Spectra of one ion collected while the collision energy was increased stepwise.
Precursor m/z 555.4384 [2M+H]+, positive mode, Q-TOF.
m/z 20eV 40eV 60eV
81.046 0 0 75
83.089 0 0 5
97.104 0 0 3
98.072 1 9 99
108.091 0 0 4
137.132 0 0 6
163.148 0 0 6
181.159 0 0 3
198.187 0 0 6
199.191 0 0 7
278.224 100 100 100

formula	C16H27N3O
smiles	CC(C)(C)C1CCC(CC(=O)NCc2ncc[nH]2)CC1
